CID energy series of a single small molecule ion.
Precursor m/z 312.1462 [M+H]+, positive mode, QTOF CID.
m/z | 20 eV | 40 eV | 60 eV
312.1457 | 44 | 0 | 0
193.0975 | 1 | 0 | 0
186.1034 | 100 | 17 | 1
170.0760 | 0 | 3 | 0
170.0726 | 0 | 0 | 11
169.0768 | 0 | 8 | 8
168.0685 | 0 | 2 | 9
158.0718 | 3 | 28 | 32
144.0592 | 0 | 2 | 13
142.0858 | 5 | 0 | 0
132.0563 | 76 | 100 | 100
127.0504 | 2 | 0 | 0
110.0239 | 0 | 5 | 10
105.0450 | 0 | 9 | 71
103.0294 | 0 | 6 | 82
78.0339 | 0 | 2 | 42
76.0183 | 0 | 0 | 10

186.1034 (C11H12N3+) rules the low-energy spectrum, and 132.0563 (C7H6N3+) rules the high-energy one.
Determine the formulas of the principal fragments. 186.1034 C11H12N3+; 170.0726 C10H8N3+; 158.0718 C9H8N3+; 132.0563 C7H6N3+; 105.0450 C6H5N2+; 103.0294 C6H3N2+; 78.0339 C5H4N+; 76.0183 C5H2N+
What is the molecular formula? C16H17N5O2
Please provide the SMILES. c1cnc(N2CCC(NC(=O)c3cc(C)on3)CC2)c(C#N)c1
Any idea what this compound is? N-[1-(3-cyanopyridin-2-yl)piperidin-4-yl]-5-methyl-1,2-oxazole-3-carboxamide
